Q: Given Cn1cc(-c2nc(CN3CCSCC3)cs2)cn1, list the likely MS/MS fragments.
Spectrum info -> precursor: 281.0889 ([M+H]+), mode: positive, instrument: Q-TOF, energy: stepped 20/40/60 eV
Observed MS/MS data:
abundant: 178.044 [C8H8N3S+]
less abundant: 70.995 [C3H3S+], 108.056, 180.040, 281.089 [C12H17N4S2+]
CCS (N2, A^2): 164.8
